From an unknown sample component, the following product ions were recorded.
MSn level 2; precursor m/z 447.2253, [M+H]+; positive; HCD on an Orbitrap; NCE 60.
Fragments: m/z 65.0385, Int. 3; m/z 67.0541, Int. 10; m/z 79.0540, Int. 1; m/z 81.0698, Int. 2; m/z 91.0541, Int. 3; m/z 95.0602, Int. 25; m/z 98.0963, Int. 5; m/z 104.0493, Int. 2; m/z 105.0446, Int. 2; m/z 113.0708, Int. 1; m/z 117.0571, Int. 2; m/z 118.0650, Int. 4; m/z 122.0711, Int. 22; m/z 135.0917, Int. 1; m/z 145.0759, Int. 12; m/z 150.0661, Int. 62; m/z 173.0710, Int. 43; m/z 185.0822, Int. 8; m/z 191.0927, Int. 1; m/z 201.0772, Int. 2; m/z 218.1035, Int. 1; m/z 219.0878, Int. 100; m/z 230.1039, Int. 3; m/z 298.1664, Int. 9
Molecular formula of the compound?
C23H26N8O2
What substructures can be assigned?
amide, piperidine, imidazole, pyrazole
Any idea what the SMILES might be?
Cc1cn2nc(OCC3CCN(C(=O)c4ccc(-n5nc(C)cc5C)nn4)CC3)ccc2n1
